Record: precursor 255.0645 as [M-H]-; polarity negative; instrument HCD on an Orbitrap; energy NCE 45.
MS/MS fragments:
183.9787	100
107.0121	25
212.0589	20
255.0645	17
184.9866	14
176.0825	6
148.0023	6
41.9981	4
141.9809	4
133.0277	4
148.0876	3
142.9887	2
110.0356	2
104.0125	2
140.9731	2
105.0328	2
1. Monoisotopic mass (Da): 256.0727
2. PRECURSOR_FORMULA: C10H12ClN4O2-
3. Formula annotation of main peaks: 184.9866 C5H2ClN4O2-, 183.9787 C5HClN4O2-, 148.0023 C5N4O2-
4. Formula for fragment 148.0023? C5N4O2-
5. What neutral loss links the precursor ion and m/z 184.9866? C5H10
6. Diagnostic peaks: 41.9981 = cyanate
7. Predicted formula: C10H13ClN4O2
8. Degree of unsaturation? 6
9. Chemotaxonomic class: Organoheterocyclic compounds > Imidazopyrimidines > Purines and purine derivatives
10. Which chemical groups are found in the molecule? imidazole; pyrimidine; aryl chloride
11. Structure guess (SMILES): CCCCCn1c(=O)[nH]c(=O)c2[nH]c(Cl)nc21
